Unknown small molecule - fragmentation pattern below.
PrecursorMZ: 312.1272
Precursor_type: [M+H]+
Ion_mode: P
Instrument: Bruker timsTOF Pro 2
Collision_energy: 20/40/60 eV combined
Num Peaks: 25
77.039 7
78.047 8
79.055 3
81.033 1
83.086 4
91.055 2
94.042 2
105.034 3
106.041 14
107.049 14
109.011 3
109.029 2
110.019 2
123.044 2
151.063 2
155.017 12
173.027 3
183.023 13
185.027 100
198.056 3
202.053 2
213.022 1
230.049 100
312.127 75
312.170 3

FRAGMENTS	230.049 C9H12NO4S+, 185.027 C8H9O3S+, 155.017 C7H7O2S+, 107.049 C7H7O+, 106.041 C7H6O+
FORMULA	C15H21NO4S
RDBE	6
SMILES	CS(=O)(=O)c1ccc(OCC(=O)NC2CCCCC2)cc1
